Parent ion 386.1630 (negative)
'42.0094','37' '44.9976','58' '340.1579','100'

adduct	[M+HCOO]-
candidate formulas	C18H28FNS2 (+0.2 ppm), C18H20FN5O (-1.1 ppm), C17H27NO4S (-3.8 ppm); 19 CHNOPSFCl formulas within 5 ppm
formula	C18H20FN5O
smiles	CCCn1nnnc1NCc1ccccc1OCc1ccc(F)cc1
instrument	Orbitrap ID-X, MSn scans merged into one pseudo-MS2
collision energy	stepped or merged NCE 15/20/40/60
